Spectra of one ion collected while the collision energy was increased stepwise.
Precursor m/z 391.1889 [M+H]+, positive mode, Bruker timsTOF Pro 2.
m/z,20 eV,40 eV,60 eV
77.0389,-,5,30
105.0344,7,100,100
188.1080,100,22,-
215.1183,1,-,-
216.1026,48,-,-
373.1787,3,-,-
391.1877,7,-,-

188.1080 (C12H14NO+) is most intense at low collision energy but is overtaken by 105.0344 (C7H5O+) at high collision energy.
fragments: 216.1026 C13H14NO2+, 188.1080 C12H14NO+, 105.0344 C7H5O+, 77.0389 C6H5+
formula: C21H22N6O2
smiles: CC1(C(=O)NCc2nnnn2-c2ccccc2)CCCN1C(=O)c1ccccc1
